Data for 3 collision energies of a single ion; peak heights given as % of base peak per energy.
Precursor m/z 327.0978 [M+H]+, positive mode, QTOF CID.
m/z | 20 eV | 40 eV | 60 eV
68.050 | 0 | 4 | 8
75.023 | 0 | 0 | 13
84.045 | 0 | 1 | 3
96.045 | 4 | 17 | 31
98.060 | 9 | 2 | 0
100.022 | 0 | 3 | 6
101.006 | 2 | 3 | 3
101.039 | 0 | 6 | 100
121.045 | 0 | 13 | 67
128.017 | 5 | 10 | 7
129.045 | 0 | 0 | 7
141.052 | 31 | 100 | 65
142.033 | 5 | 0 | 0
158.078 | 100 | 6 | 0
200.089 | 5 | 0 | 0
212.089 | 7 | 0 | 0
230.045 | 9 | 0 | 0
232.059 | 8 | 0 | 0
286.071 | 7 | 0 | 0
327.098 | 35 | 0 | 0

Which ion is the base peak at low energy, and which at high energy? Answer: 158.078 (C8H10F2N+) and 101.039 (C8H5+), respectively.
Formula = C15H16F2N2O2S
Smiles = Cc1cc(CSCC(=O)NCCc2c(F)cccc2F)on1
Name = N-[2-(2,6-difluorophenyl)ethyl]-2-{[(3-methyl-1,2-oxazol-5-yl)methyl]sulfanyl}acetamide
